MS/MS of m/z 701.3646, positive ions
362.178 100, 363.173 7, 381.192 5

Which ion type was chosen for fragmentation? [2M+Na]+. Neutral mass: 339.1871. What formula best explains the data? C16H23F2N5O. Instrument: Bruker timsTOF Pro 2. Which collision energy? 20 eV. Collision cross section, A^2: 291.3.
